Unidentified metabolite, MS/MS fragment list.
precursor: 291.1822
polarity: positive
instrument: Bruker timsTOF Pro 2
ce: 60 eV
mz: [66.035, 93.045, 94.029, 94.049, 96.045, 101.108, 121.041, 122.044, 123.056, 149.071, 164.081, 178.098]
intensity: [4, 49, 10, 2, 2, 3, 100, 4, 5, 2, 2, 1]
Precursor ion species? [M+H]+. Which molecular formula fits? C15H22N4O2. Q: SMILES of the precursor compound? Cc1ncncc1C(=O)N1CCCN(C(=O)C(C)C)CC1.
